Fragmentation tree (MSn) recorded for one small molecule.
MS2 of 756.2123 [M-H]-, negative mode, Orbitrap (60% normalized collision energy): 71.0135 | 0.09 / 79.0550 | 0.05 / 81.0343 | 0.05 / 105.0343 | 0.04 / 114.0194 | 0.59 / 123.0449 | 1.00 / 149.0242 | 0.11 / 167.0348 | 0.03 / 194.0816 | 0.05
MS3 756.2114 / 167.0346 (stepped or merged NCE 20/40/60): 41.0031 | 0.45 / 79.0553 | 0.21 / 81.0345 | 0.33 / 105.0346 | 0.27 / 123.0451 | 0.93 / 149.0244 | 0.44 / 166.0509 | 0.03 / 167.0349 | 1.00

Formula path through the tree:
C36H38NO17-, minus C28H31NO13 gives C8H7O4-
Formula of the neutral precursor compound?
C36H39NO17
Translate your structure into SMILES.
COc1cc(C)c(C(=O)Oc2cc(C)c(C(=O)Oc3cc(C)c(C(=O)NC(C)C(=O)O)c(O)c3)c(OC3OC(CO)C(O)C(O)C3OC(C)=O)c2)c(O)c1
Compound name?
Amidepsine I
